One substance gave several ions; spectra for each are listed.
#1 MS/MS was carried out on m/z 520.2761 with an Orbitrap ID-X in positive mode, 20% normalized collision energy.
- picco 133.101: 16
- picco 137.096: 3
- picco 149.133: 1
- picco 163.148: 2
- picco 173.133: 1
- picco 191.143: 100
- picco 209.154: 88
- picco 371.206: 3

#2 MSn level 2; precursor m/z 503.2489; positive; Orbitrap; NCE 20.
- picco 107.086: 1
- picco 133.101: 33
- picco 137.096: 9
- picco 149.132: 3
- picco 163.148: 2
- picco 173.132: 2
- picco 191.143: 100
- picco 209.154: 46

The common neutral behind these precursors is 502.2423 from 520.2761 as [M+NH4]+, 502.2416 from 503.2489 as [M+H]+.
Formula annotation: C24H38O11
Which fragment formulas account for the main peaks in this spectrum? from the [M+H]+ precursor, 209.154 C13H21O2+, 191.143 C13H19O+, 137.096 C9H13O+, 133.101 C10H13+
NP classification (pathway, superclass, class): Terpenoids > Apocarotenoids
Give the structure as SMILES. CC1=CC(=O)CC(C)(C)C1C=CC(C)OC1OC(CO)C(O)C(O)C1OC1OCC(O)(CO)C1O
Molecule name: Salvionoside B
